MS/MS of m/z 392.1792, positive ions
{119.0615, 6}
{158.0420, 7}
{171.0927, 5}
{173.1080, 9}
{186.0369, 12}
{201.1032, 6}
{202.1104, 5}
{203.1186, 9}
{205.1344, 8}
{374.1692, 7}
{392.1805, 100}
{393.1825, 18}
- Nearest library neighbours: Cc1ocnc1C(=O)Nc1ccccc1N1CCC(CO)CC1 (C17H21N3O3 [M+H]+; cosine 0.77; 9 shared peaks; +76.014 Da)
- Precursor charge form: [M+H]+
- Which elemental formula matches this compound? C20H23F2N3O3
- Structure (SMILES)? O=C(Nc1ccccc1N1CCC(CO)CC1)c1ccnc(OCC(F)F)c1
- Instrument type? Bruker timsTOF Pro 2
- Which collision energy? 20/40/60 eV combined
- CCS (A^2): 197.3
